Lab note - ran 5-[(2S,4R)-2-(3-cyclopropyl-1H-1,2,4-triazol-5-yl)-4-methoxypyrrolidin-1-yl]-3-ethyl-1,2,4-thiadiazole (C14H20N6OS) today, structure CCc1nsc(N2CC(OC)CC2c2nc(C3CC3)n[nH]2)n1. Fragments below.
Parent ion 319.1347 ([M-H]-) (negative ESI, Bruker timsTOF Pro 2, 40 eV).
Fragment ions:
#mz  Relative  label
86.007  3
122.071  2  C6H8N3-
128.029  17  C4H6N3S-
134.072  10  C7H8N3-
146.072  63  C8H8N3-
148.088  14  C8H10N3-
158.072  21  C9H8N3-
163.075  13
173.083  6  C9H9N4-
178.099  22  C9H12N3O-
190.097  2  C10H12N3O-
200.094  100
